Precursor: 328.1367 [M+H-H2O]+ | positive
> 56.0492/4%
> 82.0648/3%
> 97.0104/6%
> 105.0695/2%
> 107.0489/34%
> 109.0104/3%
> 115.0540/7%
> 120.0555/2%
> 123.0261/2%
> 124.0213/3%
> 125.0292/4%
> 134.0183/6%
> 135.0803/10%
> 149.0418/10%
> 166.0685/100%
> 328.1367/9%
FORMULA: C19H23NO3S
SMILES: CCOc1ccc(CC(=O)NCC(O)(c2cccs2)C2CC2)cc1
INSTRUMENT: Orbitrap ID-X
COLLISION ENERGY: merged NCE 15/20/60
